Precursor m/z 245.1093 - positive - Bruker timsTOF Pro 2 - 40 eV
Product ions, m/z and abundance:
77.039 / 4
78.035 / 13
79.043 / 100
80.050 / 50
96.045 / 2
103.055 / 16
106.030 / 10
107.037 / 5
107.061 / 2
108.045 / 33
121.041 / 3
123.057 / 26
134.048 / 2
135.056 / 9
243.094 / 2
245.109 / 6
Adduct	[M+H]+
Formula	C14H13FN2O
Smiles	O=C(NCCc1cccc(F)c1)c1cccnc1
